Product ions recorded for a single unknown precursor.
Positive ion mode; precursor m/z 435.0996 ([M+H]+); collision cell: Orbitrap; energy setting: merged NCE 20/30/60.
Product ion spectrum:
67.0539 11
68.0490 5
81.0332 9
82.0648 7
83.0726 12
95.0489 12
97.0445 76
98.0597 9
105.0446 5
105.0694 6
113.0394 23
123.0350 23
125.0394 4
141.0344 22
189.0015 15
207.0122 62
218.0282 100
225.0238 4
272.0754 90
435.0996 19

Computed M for [M+H]+: 435.0996 - 1.0073 = 434.0923
Elemental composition C18H18F4N2O4S (0.0 ppm, RDBE 9), picked from 159 formulas within 5 ppm.
Interpretation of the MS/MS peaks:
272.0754 C12H15FNO3S+, loss of C6H4F3NO
218.0282 C8H9FNO3S+, loss of C10H10F3NO
189.0015 C7H6FO3S+, loss of C11H13F3N2O
113.0394 C6H6FO+, loss of C12H13F3N2O3S
98.0597 C5H8NO+, loss of C13H11F4NO3S
97.0445 C6H6F+, loss of C12H13F3N2O4S
83.0726 C5H9N+, loss of C13H10F4NO4S
81.0332 C5H5O+, loss of C13H14F4N2O3S
67.0539 C5H7+, loss of C13H12F4N2O4S
Structural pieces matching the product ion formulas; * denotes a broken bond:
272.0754 *CC1CCN(S(=O)(=O)c2cc(F)ccc2OC)C1
189.0015 *S(=O)(=O)c1cc(F)ccc1OC
113.0394 *Oc1ccc(F)cc1*
98.0597 *OCC1CCN(*)C1
We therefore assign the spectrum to c1c(F)ccc(OC)c1S(=O)(=O)N1CCC(COc2cccc(C(F)(F)F)n2)C1, a compound of formula C18H18F4N2O4S.
